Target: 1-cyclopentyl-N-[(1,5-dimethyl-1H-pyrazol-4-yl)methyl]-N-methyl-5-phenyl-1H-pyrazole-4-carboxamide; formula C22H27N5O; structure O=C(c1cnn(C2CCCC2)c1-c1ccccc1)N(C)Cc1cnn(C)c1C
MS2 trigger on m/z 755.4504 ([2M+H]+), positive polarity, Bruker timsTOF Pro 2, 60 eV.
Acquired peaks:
109.076 -- 0.578 (C6H9N2+) / 171.056 -- 0.163 (C10H7N2O+) / 239.118 -- 1.000 (C15H15N2O+) / 310.165 -- 0.064 (C17H20N5O+) / 378.228 -- 0.035 (C22H28N5O+)
Collision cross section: 279.6
